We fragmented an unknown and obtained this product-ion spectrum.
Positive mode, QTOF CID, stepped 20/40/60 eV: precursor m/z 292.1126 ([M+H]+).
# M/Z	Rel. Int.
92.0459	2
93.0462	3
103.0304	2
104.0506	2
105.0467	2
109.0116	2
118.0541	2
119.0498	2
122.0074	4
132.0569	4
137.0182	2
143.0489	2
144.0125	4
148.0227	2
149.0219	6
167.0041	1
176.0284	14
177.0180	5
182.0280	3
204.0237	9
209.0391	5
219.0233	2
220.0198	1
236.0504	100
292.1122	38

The [M+H]+ assignment implies a neutral mass of 292.1126 - 1.0073 = 291.1053 Da.
Only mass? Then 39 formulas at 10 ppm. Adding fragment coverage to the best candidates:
C14H17N3O2S +4.0 ppm, 97%
C13H19ClFNO3 +5.4 ppm, 84%
C12H19FNO4P +6.0 ppm, 84%
C11H15F2N3O4 +7.8 ppm, 88%
C15H18NO3P +9.9 ppm, 86%
Discriminating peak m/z 122.0074: C14H17N3O2S explains as C6H4NS+; C11H15F2N3O4 has no candidate.
The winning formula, C14H17N3O2S, shows a +4.0 ppm deviation and RDBE 8.
Top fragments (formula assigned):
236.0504 C10H10N3O2S+, loss of butene (C4H8)
204.0237 C9H6N3OS+, loss of C5H12O
176.0284 C8H6N3S+, loss of C6H12O2
144.0125 C5H6NO2S+, loss of C9H12N2
122.0074 C6H4NS+, loss of C8H14N2O2
The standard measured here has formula C14H17N3O2S and structure COC(=O)c1cnc(C=Cc2cnn(C(C)(C)C)c2)s1.
